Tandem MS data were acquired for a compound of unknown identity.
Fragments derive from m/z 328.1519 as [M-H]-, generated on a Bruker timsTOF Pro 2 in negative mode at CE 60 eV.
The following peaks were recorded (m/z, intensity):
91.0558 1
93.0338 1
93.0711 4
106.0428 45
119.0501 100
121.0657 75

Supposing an [M-H]- ion, M works out to 328.1519 + 1.0073 = 329.1592 Da.
Accurate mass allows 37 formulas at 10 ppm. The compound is C17H22F3NO2 (-3.3 ppm, 6 rings plus double bonds).
Fragment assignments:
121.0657 C8H9O-, loss of C9H12F3NO
119.0501 C8H7O-, loss of C9H14F3NO
106.0428 C7H6O-, loss of C10H15F3NO
93.0711 C7H9-, loss of C10H12F3NO2
Fragment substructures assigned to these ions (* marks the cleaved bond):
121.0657 *C(C)c1cccc(O)c1
119.0501 *C(C)c1cccc(O)c1
106.0428 *C(*)c1cccc(O)c1
93.0711 *CC1CCCC(*)C1
Match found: C17H22F3NO2 / CC(C(=O)NCC1CCCC(C(F)(F)F)C1)c1cccc(O)c1
